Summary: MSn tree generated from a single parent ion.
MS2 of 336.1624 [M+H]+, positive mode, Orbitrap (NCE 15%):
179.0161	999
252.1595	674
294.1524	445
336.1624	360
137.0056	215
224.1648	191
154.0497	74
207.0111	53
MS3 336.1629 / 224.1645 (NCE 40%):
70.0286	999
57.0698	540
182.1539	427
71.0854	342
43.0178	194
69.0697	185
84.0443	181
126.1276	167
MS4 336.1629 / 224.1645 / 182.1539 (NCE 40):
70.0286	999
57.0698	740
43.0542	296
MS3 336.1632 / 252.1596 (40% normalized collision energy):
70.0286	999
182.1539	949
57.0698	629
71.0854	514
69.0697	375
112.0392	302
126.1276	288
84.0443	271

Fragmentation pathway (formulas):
C18H26NO3S+, minus C5H4OS gives C13H22NO2+, minus C2H2O gives C11H20NO+
C18H26NO3S+, minus C4H4S gives C14H22NO3+
1. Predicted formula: C18H25NO3S
2. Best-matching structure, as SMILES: CCCCC(CC)CN1C(=O)C(O)=C(C(C)=O)C1c1cccs1
